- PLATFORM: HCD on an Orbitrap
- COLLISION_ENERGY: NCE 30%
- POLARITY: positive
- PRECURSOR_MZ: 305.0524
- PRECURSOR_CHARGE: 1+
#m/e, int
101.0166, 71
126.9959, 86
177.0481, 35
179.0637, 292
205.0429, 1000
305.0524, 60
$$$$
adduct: [M+H]+
neutral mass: 304.0453
candidate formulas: C10H8ClF3N6 (+0.1 ppm), C13H12N4OS2 (-0.4 ppm), C12H11ClF6 (-0.7 ppm), C12H16O5S2 (+4.0 ppm); 35 CHNOPSFCl formulas within 5 ppm
formula: C13H12N4OS2
fragments: 205.0429 C10H9N2OS+; 179.0637 C9H11N2S+; 177.0481 C9H9N2S+; 126.9959 C4H3N2OS+; 101.0166 C3H5N2S+
smiles: Cc1cc(C)c2c(N)c(C(=O)Nc3nccs3)sc2n1
